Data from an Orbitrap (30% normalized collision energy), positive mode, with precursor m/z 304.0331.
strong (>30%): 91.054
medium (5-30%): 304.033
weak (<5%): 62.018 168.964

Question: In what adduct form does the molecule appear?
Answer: [M+H]+
Question: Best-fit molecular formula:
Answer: C15H14BrNO
Question: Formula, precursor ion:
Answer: C15H15BrNO+
Question: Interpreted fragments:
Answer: 91.054 C7H7+
Question: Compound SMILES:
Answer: O=C(Cc1ccccc1Br)NCc1ccccc1
